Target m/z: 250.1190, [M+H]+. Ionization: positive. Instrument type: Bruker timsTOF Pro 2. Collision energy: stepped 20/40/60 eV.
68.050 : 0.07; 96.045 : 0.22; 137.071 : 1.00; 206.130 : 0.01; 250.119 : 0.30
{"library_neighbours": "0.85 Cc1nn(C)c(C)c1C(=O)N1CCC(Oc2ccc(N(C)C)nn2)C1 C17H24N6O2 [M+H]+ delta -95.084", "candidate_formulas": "C12H15N3O3 (+1.5 ppm), C9H16FN3O4 (-3.1 ppm), C12H18ClF2N (+8.6 ppm); 10 CHNOPSFCl formulas within 10 ppm", "formula": "C12H15N3O3", "precursor_ion": "C12H16N3O3+", "smiles": "COc1ncnc2c1CN(C1CCOC1=O)CC2"}
